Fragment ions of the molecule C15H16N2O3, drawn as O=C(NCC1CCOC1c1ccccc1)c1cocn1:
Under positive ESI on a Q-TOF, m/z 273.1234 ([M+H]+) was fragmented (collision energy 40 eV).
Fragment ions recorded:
• 143.086	7 <C11H11+>
• 128.063	25 <C10H8+>
• 127.055	6 <C10H7+>
• 125.035	9 <C5H5N2O2+>
• 117.069	3 <C9H9+>
• 115.056	6 <C9H7+>
• 96.009	100 <C4H2NO2+>
• 91.054	3 <C7H7+>
CCS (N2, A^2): 159.7
